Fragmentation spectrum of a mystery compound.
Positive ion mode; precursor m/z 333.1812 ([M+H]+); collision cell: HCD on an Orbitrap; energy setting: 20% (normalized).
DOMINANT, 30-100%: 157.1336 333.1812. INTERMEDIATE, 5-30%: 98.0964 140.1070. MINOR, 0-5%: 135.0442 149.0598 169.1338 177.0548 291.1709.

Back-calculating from [M+H]+, 333.1812 - 1.0073 yields a neutral mass of 332.1739 Da.
Only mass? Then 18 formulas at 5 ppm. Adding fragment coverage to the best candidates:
C18H24N2O4 +1.0 ppm, 100%
C11H24N8O2S -1.1 ppm, 99%
C12H25N6O3P +4.1 ppm, 99%
On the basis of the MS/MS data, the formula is C18H24N2O4 (+1.0 ppm; 8 rings and double bonds).
Here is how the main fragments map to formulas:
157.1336 C8H17N2O+, loss of C10H8O3
140.1070 C8H14NO+, loss of C10H11NO3
135.0442 C8H7O2+, loss of C10H18N2O2
98.0964 C6H12N+, loss of C12H13NO4
Likely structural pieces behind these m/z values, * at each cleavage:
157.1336 *NCC1CCN(C(C)=O)CC1
140.1070 *CC1CCN(C(C)=O)CC1
135.0442 *Cc1cccc2c1OCO2
98.0964 *CC1CCN(*)CC1
What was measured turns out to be CC(=O)N1CCC(CNC(=O)CCc2cccc3c2OCO3)CC1, i.e. C18H24N2O4.
